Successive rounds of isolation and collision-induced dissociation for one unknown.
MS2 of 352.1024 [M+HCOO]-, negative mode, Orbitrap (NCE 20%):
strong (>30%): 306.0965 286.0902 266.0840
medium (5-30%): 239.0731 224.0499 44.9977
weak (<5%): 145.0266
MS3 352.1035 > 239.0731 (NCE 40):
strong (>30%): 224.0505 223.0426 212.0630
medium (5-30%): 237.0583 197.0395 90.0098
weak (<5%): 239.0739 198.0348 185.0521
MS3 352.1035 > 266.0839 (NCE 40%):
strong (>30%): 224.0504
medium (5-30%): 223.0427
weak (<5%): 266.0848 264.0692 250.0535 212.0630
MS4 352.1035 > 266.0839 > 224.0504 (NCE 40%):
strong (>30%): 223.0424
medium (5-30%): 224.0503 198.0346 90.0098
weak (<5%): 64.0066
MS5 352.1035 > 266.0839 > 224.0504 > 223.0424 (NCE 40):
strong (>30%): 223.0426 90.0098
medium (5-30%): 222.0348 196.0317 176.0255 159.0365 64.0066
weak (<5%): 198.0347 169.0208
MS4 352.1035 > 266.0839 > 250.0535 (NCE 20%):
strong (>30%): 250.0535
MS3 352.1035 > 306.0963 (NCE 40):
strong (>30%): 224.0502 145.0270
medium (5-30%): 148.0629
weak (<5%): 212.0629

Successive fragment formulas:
C15H13F3N5O2- -(CH4F2O2)-> C14H9FN5- -(C2H4N)-> C12H5FN4- -(H)-> C12H4FN4-
C15H13F3N5O2- -(CH4F2O2)-> C14H9FN5- -(CH4)-> C13H5FN5-
C15H13F3N5O2- -(CH2O2)-> C14H11F3N5-
1. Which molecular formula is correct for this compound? C14H12F3N5
2. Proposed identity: 1-methyl-N-[2-(2,3,4-trifluorophenyl)ethyl]-1H-pyrazolo[3,4-d]pyrimidin-4-amine
3. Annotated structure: Cn1ncc2c(NCCc3ccc(F)c(F)c3F)ncnc21
